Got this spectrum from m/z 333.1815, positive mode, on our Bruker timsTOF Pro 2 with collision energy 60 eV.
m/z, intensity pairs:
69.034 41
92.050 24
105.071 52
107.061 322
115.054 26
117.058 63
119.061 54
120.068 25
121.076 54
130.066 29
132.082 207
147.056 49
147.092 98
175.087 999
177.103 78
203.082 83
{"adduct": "[M+H]+", "formula": "C18H24N2O4", "smiles": "CCC(CC)(CC(=O)Nc1ccc(N2CCCC2=O)cc1)C(=O)O", "name": "2,2-diethyl-3-{[4-(2-oxopyrrolidin-1-yl)phenyl]carbamoyl}propanoic acid"}
